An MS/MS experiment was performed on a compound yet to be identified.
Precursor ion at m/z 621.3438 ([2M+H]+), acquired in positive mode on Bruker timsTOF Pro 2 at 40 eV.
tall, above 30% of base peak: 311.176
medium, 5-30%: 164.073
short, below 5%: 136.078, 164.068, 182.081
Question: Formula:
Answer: C19H22N2O2
Question: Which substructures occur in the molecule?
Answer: amide; benzene ring; pyridine
Question: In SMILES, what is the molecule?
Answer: CCCOc1cccnc1C(=O)N1CCc2cc(C)c(C)cc21
